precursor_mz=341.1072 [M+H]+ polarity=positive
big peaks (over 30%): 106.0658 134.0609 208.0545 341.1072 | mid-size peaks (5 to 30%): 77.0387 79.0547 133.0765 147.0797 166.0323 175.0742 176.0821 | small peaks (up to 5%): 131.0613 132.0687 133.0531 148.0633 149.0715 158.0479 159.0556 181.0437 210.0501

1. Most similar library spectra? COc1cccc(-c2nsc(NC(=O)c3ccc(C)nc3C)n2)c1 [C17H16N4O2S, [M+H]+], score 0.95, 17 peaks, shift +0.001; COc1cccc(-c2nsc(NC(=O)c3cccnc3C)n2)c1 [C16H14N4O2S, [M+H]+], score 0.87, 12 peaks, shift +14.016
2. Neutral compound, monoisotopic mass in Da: 340.0994
3. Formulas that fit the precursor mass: C18H22Cl2O2 (+0.7 ppm), C17H16N4O2S (+1.5 ppm), C9H15ClF2N8O2 (+7.3 ppm); 90 CHNOPSFCl formulas within 10 ppm
4. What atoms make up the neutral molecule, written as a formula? C17H16N4O2S
5. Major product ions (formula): 208.0545 C9H10N3OS+; 134.0609 C8H8NO+; 133.0765 C8H9N2+; 132.0687 C8H8N2+; 106.0658 C7H8N+; 79.0547 C6H7+; 77.0387 C6H5+
6. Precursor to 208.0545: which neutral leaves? C8H7NO
7. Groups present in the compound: amide, methoxy, benzene ring, pyridine
8. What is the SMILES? COc1ccc(-c2nsc(NC(=O)c3ccc(C)nc3C)n2)cc1
9. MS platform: Bruker timsTOF Pro 2
10. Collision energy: 20/40/60 eV combined
11. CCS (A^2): 186.9
